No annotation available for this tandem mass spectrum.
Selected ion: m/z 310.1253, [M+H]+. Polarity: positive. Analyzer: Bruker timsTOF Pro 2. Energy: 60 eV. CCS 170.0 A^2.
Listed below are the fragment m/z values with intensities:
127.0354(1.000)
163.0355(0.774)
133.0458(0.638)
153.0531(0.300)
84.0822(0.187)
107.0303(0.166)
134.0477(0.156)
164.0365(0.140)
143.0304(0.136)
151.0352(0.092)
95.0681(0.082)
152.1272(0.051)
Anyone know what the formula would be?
C16H17F2NO3
Canonical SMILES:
O=C(O)C1CCN(C(=O)C2CC2c2ccc(F)cc2F)CC1
So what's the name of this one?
1-[2-(2,4-difluorophenyl)cyclopropanecarbonyl]piperidine-4-carboxylic acid
